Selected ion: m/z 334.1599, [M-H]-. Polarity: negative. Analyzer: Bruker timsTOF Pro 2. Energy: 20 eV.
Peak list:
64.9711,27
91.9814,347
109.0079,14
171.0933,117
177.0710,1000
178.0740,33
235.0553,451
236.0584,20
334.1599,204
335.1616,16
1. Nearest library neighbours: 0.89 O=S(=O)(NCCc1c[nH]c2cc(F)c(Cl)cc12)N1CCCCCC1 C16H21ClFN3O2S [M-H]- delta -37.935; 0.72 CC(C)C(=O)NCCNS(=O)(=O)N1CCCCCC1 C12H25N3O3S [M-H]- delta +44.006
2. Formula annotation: C17H25N3O2S
3. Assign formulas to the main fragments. 235.0553 C11H11N2O2S-; 171.0933 C11H11N2-; 91.9814 CH2NO2S-
4. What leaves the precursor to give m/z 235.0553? C6H13N
5. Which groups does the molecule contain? sulfonamide; benzene ring; indole
6. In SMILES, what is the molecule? Cc1cccc2[nH]cc(CCNS(=O)(=O)N(C)C(C)C3CC3)c12
